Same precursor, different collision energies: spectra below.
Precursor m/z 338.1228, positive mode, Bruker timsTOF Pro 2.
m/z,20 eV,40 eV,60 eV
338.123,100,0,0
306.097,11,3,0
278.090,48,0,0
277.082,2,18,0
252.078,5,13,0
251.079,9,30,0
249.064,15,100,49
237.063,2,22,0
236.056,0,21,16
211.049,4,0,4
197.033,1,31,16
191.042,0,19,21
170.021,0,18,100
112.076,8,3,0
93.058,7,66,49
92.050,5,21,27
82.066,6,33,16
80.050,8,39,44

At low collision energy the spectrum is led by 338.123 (C15H15F3N5O+); at high energy, 170.021 (C8H3F3N+) takes over.
1. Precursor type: [M+H]+
2. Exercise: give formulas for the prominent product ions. 306.097 C14H11F3N5+, 251.079 C13H10F3N2+, 249.064 C13H8F3N2+, 237.063 C12H8F3N2+, 197.033 C9H4F3N2+, 191.042 C10H5F2N2+, 170.021 C8H3F3N+, 82.066 C5H8N+
3. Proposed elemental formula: C15H14F3N5O
4. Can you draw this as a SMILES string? COC1CN(c2ccc(C#N)c(C(F)(F)F)c2)CC1c1c[nH]nn1
5. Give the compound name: 4-[(3S,4S)-3-methoxy-4-(1H-1,2,3-triazol-4-yl)pyrrolidin-1-yl]-2-(trifluoromethyl)benzonitrile
